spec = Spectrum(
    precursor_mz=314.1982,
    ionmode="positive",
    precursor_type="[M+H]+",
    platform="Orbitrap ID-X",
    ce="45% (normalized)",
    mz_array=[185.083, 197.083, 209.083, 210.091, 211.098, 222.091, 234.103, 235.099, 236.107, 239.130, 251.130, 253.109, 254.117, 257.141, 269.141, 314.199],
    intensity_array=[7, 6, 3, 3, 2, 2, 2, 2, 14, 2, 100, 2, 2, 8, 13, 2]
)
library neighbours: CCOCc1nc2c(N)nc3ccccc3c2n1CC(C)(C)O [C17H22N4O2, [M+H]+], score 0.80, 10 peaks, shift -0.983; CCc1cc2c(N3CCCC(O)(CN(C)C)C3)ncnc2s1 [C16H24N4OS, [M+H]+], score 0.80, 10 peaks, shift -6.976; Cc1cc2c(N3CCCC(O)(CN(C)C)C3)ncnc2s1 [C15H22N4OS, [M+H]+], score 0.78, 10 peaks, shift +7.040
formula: C17H23N5O
class: Organoheterocyclic compounds > Quinolines and derivatives > Imidazoquinolines
name: Gardiquimod
smiles: CCNCc1nc2c(N)nc3ccccc3c2n1CC(C)(C)O
